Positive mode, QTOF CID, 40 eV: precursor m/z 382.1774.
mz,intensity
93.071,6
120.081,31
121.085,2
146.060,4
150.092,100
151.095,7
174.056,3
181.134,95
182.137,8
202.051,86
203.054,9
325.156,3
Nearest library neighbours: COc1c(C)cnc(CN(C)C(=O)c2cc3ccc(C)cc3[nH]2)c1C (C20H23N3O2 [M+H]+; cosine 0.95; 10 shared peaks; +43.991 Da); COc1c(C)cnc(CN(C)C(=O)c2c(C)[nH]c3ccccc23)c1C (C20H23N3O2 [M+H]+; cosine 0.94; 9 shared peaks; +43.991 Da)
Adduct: [M+H]+
Formula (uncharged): C21H23N3O4
Assign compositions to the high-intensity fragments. 202.051 C11H8NO3+; 181.134 C10H17N2O+; 174.056 C10H8NO2+; 150.092 C9H12NO+; 146.060 C9H8NO+; 120.081 C8H10N+
SMILES: COc1ccc2c(O)c(C(=O)N(C)Cc3ncc(C)c(OC)c3C)cnc2c1
